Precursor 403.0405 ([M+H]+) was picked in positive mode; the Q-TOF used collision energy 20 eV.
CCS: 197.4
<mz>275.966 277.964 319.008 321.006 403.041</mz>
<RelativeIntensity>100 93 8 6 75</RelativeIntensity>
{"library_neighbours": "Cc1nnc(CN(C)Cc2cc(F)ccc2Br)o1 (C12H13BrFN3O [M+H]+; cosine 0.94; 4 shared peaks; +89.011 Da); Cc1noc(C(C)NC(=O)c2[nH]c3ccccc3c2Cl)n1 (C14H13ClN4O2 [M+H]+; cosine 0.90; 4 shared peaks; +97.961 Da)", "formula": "C17H15BrN4O3", "fragments": "319.008 C14H12BrN2O2+, 275.966 C12H7BrNO2+", "smiles": "Cc1noc(C(C)NC(=O)c2ccc(Oc3ccc(Br)cc3)nc2)n1"}
